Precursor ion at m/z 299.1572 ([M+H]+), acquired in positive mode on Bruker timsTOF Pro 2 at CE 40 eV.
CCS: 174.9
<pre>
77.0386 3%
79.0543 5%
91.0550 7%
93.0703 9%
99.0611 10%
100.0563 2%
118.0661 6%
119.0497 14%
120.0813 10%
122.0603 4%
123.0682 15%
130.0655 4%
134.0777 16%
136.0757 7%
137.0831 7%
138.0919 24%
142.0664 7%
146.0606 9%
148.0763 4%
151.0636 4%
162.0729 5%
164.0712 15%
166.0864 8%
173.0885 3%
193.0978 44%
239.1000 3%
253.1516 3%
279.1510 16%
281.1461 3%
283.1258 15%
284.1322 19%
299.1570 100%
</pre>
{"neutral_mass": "298.1493", "formula": "C15H20F2N2O2", "fragments": "284.1322 C14H18F2N2O2+, 283.1258 C14H17F2N2O2+, 279.1510 C15H20FN2O2+, 193.0978 C10H13N2O2+, 164.0712 C9H10NO2+, 138.0919 C8H12NO+, 134.0777 C6H10F2N+, 123.0682 C7H9NO+", "neutral_losses": "CH3 (a methyl radical) to 284.1322; FH (hydrogen fluoride) to 279.1510", "groups": "amide; pyridine; piperidine", "smiles": "CC(C)c1cc(C(=O)N2CCC(F)(F)C(C)C2)cc(O)n1"}
